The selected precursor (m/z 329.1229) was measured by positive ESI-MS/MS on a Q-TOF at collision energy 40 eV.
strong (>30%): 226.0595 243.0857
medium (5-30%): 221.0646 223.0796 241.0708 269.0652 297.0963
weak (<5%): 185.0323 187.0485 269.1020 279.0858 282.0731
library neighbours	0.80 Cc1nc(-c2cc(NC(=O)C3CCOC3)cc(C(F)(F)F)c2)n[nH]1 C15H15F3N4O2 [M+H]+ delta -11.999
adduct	[M+H]+
neutral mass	328.1147
formula	C14H15F3N4O2
fragments	297.0963 C13H12F3N4O+, 269.0652 C11H8F3N4O+, 243.0857 C10H10F3N4+, 241.0708 C12H9N4O2+, 226.0595 C10H7F3N3+
smiles	COCCC(=O)Nc1cc(-c2n[nH]c(C)n2)cc(C(F)(F)F)c1
